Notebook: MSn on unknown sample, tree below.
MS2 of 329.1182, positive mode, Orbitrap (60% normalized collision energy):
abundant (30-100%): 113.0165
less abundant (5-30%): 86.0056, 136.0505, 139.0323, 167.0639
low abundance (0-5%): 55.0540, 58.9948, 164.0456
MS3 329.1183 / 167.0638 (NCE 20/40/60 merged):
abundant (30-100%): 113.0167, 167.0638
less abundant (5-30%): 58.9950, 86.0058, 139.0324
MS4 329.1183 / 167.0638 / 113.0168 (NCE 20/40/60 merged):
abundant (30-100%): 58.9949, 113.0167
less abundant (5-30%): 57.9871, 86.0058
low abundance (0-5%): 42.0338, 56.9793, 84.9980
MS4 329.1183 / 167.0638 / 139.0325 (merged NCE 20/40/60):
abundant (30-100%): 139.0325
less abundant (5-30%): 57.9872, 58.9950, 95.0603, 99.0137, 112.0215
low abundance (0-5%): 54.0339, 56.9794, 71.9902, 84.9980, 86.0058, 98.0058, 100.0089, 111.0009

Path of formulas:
C15H17N6OS+, minus C7H6N4O gives C8H11N2S+, minus C4H6 gives C4H5N2S+
C15H17N6OS+, minus C7H6N4O gives C8H11N2S+, minus C2H4 gives C6H7N2S+
The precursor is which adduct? [M+H]+
Molecular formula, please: C15H16N6OS
Identify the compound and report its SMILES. O=C(NC1CCN(c2nccs2)CC1)c1ccc2[nH]cnc2n1
